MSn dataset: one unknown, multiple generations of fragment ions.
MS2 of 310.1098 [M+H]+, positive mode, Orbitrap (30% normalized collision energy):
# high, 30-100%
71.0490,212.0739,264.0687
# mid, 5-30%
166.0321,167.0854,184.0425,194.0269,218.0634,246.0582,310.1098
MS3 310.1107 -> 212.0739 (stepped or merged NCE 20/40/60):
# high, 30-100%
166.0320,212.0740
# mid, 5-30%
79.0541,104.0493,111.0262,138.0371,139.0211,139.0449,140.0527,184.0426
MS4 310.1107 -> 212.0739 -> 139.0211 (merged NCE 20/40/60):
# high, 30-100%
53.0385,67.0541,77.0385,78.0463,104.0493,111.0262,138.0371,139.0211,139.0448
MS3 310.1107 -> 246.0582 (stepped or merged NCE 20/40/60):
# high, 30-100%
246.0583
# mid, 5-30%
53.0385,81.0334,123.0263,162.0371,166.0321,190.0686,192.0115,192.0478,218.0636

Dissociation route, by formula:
C15H20NO4S+ -(C5H6O2)-> C10H14NO2S+ -(C3H7NO)-> C7H7OS+
C15H20NO4S+ -(C2H8O2)-> C13H12NO2S+
Write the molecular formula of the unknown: C15H19NO4S. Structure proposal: CCOC(=O)c1c(NC(=O)C2CCCO2)sc2c1CCC2.
